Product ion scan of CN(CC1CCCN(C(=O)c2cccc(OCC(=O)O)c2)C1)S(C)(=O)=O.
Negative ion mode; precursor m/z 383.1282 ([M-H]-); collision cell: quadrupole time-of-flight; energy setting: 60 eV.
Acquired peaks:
63.9618	0.03 "O2S-"
78.9851	0.21 "CH3O2S-"
92.0259	0.06 "C6H4O-"
92.9881	0.04 "CH3NO2S-"
93.0338	0.03 "C6H5O-"
108.0117	0.11 "C2H6NO2S-"
148.0402	0.09 "C8H6NO2-"
162.0564	0.10 "C9H8NO2-"
202.0863	0.36 "C12H12NO2-"
204.1023	0.06 "C12H14NO2-"
216.1020	0.06 "C13H14NO2-"
219.1495	0.03 "C13H19N2O-"
245.1297	0.15 "C14H17N2O2-"
247.1453	1.00 "C14H19N2O2-"
Ion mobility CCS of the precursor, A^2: 184.9
